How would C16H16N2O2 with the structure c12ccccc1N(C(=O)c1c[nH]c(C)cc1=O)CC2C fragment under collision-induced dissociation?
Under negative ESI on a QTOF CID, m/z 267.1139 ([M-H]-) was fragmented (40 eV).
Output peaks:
abundant (30-100%) at m/z 107.0374 [C6H5NO-]	108.0446 [C6H6NO-]	130.0665 [C9H8N-]	132.0819 [C9H10N-].
less abundant (5-30%) at m/z 249.1024 [C16H13N2O-]	267.1134 [C16H15N2O2-].
low abundance (0-5%) at m/z 116.0516 [C8H6N-].
Ion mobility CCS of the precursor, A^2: 164.5
